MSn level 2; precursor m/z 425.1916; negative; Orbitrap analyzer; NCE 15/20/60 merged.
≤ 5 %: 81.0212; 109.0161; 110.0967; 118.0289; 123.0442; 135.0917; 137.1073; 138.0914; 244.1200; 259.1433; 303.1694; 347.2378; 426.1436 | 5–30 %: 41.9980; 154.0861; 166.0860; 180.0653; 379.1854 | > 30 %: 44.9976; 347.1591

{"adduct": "[M+HCOO]-", "formula": "C19H28N2O6", "smiles": "COC(=O)C(CC(C)C)NC(=O)CCNC(=O)c1ccc(OC)c(OC)c1"}
